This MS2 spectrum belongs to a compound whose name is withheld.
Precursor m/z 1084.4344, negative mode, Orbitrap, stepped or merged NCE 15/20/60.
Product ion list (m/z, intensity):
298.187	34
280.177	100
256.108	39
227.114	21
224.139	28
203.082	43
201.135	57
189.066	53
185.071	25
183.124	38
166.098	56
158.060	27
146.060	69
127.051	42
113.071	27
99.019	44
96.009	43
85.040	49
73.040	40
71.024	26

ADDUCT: [M+HCOO]-
NEUTRAL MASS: 1039.4368
PRECURSOR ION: C47H66N13O13S2-
FRAGMENTS: 201.135 C8H17N4O2-, 183.124 C8H15N4O-, 99.019 C3H3N2O2-, 85.040 C3H5N2O-, 73.040 C2H5N2O-, 71.024 C2H3N2O-
FORMULA: C46H65N13O11S2
RDBE: 21
CLASS: Carboxylic acids and derivatives / Amino acids, peptides, and analogues
GROUPS: amide; lactam; primary amine; benzene ring; pyrrolidine
SMILES: NCCCCC(NC(=O)C1CCCN1C(=O)C1CSSCC(N)C(=O)NC(Cc2ccccc2)C(=O)NC(Cc2ccccc2)C(=O)NC(CCC(N)=O)C(=O)NC(CC(N)=O)C(=O)N1)C(=O)NCC(N)=O
NAME: Felypressin
